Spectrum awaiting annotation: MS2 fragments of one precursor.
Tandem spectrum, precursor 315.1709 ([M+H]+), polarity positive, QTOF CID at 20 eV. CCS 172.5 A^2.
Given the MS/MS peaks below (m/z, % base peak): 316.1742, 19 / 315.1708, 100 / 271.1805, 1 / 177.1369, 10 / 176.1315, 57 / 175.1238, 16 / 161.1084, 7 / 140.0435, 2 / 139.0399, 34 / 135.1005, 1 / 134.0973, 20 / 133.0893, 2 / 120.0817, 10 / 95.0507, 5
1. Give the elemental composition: C18H22N2O3
2. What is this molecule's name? 3-methyl-5-[(3-methyl-4-phenylpiperazin-1-yl)methyl]furan-2-carboxylic acid
3. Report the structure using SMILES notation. C1CN(Cc2cc(C)c(C(=O)O)o2)CC(C)N1c1ccccc1
